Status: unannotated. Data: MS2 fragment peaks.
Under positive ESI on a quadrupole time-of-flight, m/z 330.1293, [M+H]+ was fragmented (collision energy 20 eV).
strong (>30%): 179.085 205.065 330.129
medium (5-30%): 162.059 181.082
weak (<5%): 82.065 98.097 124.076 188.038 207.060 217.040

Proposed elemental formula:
C14H20FN3O3S
Contained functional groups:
sulfonamide, urea, benzene ring, piperidine, aryl fluoride
Which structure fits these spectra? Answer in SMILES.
N(Cc1cccc(F)c1)C(=O)N1CCC(CS(N)(=O)=O)CC1
